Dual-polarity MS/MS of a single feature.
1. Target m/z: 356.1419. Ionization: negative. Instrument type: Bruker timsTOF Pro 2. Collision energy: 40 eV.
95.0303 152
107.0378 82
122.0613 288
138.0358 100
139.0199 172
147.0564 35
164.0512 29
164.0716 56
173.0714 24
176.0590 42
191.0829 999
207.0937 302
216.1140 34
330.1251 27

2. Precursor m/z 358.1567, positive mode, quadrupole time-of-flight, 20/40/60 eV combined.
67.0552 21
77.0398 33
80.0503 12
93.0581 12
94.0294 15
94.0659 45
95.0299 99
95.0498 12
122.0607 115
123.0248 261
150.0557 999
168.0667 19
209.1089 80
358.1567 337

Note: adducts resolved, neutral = 357.1492 from 356.1419 as [M-H]-; 357.1494 from 358.1567 as [M+H]+.
FORMULA: C19H20FN3O3
FRAGMENTS: from the [M-H]- precursor, 207.0937 C11H12FN2O-, 191.0829 C10H11N2O2-, 138.0358 C7H5FNO-, 122.0613 C7H8NO-, 95.0303 C6H4F-
SMILES: CCc1c[nH]c(=O)c(C(=O)N2CCN(C(=O)c3ccc(F)cc3)CC2)c1
